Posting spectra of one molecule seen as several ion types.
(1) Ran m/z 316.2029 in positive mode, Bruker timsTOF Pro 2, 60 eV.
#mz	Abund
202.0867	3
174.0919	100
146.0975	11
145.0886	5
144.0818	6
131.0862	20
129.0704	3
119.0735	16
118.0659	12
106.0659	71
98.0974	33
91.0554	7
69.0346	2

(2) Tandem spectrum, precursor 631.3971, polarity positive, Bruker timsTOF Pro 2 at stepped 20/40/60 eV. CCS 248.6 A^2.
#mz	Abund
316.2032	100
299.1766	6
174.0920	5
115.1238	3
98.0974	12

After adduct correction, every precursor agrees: 315.1956 from 316.2029 as [M+H]+, 315.1949 from 631.3971 as [2M+H]+.
{"formula": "C18H25N3O2", "fragments": "from the [M+H]+ precursor, 174.0919 C11H12NO+; 131.0862 C10H11+; 119.0735 C8H9N+; 106.0659 C7H8N+; 98.0974 C6H12N+", "smiles": "CC1CC(N)CCN1C(=O)Cc1ccc(N2CCCC2=O)cc1"}
